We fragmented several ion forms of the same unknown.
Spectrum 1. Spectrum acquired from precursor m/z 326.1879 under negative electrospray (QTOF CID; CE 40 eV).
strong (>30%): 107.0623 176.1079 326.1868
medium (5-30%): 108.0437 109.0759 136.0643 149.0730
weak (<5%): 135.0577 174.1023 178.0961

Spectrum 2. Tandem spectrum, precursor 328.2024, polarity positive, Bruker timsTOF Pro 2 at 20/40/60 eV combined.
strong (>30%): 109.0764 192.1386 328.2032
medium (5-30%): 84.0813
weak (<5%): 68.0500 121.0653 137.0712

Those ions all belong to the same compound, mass 327.1952 from 326.1879 as [M-H]-, 327.1951 from 328.2024 as [M+H]+.
What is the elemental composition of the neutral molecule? C19H25N3O2. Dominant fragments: from the [M-H]- precursor, 176.1079 C11H14NO-; 149.0730 C8H9N2O-; 136.0643 C7H8N2O-; 108.0437 C6H6NO-; 107.0623 C6H7N2-. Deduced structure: COc1cccc(C2CCN(C(=O)Cc3c(C)n[nH]c3C)CC2)c1.
